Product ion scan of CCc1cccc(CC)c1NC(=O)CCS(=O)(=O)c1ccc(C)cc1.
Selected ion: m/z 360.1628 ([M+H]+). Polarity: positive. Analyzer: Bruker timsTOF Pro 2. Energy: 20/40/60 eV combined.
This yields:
# MZ abundance assignment
91.0546 0.084 C7H7+
111.0268 0.096 C6H7S+
139.0218 1.000 C7H7OS+
150.1284 0.091 C10H16N+
186.1283 0.066 C13H16N+
204.1389 0.270 C13H18NO+
211.0429 0.124 C10H11O3S+
360.1635 0.084 C20H26NO3S+
CCS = 187.1
